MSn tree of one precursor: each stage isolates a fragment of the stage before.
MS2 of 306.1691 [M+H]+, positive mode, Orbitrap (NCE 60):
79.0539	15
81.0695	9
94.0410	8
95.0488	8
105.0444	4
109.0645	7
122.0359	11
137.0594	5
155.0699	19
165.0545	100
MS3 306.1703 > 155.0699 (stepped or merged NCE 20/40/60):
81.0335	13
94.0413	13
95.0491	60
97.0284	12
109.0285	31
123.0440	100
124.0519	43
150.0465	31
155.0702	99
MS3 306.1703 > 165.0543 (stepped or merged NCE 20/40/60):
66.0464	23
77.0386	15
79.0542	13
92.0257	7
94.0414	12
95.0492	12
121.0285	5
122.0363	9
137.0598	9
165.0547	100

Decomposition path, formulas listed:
C17H24NO4+ -(C8H15NO)-> C9H9O3+
Formula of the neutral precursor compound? C17H23NO4. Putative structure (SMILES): COc1ccc(C(=O)N2CCOC3CCCCC32)cc1OC.
